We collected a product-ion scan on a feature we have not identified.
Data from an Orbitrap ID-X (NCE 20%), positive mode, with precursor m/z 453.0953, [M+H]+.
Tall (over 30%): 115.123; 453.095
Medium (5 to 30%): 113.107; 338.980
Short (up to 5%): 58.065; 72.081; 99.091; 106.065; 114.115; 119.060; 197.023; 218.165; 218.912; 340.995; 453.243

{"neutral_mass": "452.0882", "fragments": "340.995 C13H14BrN2O2S+; 338.980 C13H12BrN2O2S+; 115.123 C6H15N2+; 113.107 C6H13N2+", "formula": "C19H25BrN4O2S", "smiles": "CCN1CCN(C(CNS(=O)(=O)c2ccc(Br)cc2)c2cccnc2)CC1"}
